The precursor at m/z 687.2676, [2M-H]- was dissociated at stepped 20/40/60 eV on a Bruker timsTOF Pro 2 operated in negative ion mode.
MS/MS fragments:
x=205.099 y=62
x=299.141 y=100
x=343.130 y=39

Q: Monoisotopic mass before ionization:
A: 344.1372
Q: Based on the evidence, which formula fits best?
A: C18H20N2O5
Q: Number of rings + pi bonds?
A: 10
Q: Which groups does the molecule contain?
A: carboxylic acid, amide, methoxy, benzene ring
Q: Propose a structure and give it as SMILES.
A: COCC(=O)N1CCc2c(NC(=O)C3(C(=O)O)CC=CC3)cccc21
